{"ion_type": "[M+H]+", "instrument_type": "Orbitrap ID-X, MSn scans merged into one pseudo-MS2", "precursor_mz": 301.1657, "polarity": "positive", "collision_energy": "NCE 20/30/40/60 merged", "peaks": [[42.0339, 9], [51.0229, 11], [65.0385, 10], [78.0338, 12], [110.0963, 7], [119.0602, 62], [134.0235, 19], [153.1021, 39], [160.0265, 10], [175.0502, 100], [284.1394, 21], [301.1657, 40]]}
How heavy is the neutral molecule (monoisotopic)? 300.1586
Formula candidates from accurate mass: C16H20N4O2 (-0.7 ppm), C8H24N6O4S (+1.5 ppm), C11H20F4N4O (+3.7 ppm); 15 CHNOPSFCl formulas within 5 ppm
Which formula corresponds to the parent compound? C16H20N4O2
What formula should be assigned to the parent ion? C16H21N4O2+
Formula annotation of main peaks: 175.0502 C9H7N2O2+, 153.1021 C8H13N2O+, 119.0602 C7H7N2+
What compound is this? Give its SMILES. C1CCC2(N)CN(C(=O)c3occc3-c3cnn(C)c3)CC12
